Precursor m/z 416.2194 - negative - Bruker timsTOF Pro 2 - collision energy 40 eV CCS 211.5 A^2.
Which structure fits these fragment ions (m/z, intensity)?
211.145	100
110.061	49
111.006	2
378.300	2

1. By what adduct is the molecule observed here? [M+HCOO]-
2. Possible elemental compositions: C21H29N3O3 (+0.8 ppm), C13H33N5O5S (+2.6 ppm), C18H36ClF2NS (-3.5 ppm), C15H34ClN3O5 (+6.7 ppm); 40 CHNOPSFCl formulas within 10 ppm
3. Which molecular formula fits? C21H29N3O3
4. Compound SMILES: CC(=O)N1CCN(C(=O)NC2Cc3ccccc3C2)CCC12CCOCC2
